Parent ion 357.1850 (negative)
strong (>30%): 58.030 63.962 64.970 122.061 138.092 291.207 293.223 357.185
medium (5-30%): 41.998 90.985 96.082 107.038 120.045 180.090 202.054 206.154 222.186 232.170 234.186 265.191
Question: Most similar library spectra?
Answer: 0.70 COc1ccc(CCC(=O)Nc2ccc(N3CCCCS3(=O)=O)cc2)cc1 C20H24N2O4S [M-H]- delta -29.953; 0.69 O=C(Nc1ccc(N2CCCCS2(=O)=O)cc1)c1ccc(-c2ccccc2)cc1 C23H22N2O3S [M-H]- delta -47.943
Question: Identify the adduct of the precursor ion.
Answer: [M-H]-
Question: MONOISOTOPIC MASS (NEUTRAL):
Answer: 358.1926
Question: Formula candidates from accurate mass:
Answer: C17H30N2O4S (-1.0 ppm), C11H31N6O3PS (+1.9 ppm), C23H25F3 (+4.0 ppm); 28 CHNOPSFCl formulas within 5 ppm
Question: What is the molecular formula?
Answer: C17H30N2O4S
Question: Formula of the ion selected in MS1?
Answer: C17H29N2O4S-
Question: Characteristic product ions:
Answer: 41.998 = cyanate
Question: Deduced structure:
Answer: CC(=O)N1CC2(C1)C(C(=O)NC(C)(C)CC(C)(C)C)CCS2(=O)=O
Question: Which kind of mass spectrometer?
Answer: Orbitrap ID-X, MSn scans merged into one pseudo-MS2
Question: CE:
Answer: NCE 20/30/40/60 merged
